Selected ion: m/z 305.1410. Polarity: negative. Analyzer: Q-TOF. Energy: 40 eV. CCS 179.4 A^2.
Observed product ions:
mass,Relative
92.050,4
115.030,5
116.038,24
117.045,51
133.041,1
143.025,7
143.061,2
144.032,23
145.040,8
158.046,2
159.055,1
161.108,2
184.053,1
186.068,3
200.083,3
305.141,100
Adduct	[M-H]-
Formula	C18H18N4O
Groups	amide; aniline nitrogen; benzene ring; pyridine; piperazine
Smiles	O=C(c1c[nH]c2ncccc12)N1CCN(c2ccccc2)CC1
